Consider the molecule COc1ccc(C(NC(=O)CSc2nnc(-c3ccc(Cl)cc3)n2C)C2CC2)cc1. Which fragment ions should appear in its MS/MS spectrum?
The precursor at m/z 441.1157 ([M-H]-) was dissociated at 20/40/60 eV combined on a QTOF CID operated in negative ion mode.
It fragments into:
strong (>30%): 441.1135 248.0746 224.0055
medium (5-30%): 238.0199 222.9958 202.0888 192.0339 178.0188
